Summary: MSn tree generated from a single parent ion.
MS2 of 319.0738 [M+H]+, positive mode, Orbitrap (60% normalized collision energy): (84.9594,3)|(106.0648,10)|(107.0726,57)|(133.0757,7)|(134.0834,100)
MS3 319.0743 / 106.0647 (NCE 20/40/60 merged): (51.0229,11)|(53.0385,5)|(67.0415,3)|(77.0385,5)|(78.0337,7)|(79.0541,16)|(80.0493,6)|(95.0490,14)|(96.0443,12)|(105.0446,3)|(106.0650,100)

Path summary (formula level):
C15H15N2O4S+, minus C8H7NO4S gives C7H8N+
MolecularFormula:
C15H14N2O4S
Give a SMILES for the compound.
O=S(=O)(Nc1cnc2c(c1)CCC2)c1cccc2c1OCO2
